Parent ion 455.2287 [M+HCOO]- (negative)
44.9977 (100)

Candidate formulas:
C22H34O7 (+0.1 ppm), C17H35ClN4O5 (+2.2 ppm), C21H29F3N4O (+2.8 ppm), C23H30N4O3 (-3.2 ppm); 36 CHNOPSFCl formulas within 5 ppm
What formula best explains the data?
C22H34O7
Fragmentation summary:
44.9977 CHO2-
Pathway/superclass/class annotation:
Terpenoids / Diterpenoids
2D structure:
C1CC2C(O)C3(CC(OC(C)=O)C4(O)C(C5OC5C4(C)C)C(C)(O)C13)CC2(C)O
Can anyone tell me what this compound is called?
Rhodojaponin II
Occurs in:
Rhododendron molle, Rhododendron japonicum, Rhododendron simsii, Rhododendron luteum and others
Instrument:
Orbitrap ID-X
Energy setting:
60% (normalized)
